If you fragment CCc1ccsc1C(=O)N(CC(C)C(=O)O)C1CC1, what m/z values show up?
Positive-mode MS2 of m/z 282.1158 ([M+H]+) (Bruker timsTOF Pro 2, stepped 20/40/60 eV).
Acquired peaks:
strong (>30%): 139.022 [C7H7OS+]
medium (5-30%): 97.011 [C5H5S+] 111.027 [C6H7S+]
weak (<5%): 77.039 [C6H5+] 96.003 [C5H4S+] 121.011 [C7H5S+]
